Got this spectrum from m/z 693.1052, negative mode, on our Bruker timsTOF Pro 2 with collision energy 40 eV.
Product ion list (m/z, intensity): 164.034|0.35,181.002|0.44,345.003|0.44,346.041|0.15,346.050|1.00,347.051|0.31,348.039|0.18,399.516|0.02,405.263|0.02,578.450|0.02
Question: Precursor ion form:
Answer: [2M-H]-
Question: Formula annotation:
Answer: C17H14ClNO5
Question: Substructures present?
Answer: carboxylic acid, amide, benzene ring, aryl chloride
Question: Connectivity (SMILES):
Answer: O=C(O)CC(NC(=O)c1ccc2c(c1)OCO2)c1cccc(Cl)c1
